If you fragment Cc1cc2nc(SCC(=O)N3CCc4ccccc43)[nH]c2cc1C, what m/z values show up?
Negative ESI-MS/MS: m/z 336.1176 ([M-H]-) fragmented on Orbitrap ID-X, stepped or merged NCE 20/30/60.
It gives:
30-100%	189.048 [C10H9N2S-], 217.043 [C11H9N2OS-]
5-30%	116.050 [C8H6N-], 118.066 [C8H8N-], 176.041 [C9H8N2S-]
0-5%	145.076 [C9H9N2-], 336.119
